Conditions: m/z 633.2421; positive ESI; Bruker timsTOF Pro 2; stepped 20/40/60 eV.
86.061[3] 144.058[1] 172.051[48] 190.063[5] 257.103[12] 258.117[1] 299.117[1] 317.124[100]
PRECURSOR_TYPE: [2M+H]+. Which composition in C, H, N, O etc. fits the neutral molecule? C15H16N4O4. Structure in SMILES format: O=C(O)CC1CN(C(=O)c2cccc(-n3cncn3)c2)CCO1.
